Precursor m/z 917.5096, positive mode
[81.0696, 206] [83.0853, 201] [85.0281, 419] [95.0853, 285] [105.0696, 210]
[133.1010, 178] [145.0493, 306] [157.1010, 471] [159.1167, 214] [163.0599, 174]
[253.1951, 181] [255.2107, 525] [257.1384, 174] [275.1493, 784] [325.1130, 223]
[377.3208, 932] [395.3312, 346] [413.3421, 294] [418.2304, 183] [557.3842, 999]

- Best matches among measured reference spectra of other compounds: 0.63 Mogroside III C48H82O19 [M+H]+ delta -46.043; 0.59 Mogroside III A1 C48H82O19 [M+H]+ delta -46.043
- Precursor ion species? [M+H]+
- What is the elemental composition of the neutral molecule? C46H76O18
- Predicted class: Steroids and steroid derivatives / Steroidal glycosides
- Which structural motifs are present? alcohol, glycoside, steroid-type tetracycle
- Putative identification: challenge-130
- Structure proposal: O1C(COC2OC(CO)C(O)C(O)C2O)C(O)C(O)C(O)C1OC1CC2=CCC3C4CCC(C(C)C(CC(C)=C(C)C)OC5OC(CO)C(O)C(O)C5O)C4(C)CCC3C2(C)C(O)C1
- MS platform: Orbitrap ID-X
- Energy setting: NCE 15/20/60 merged
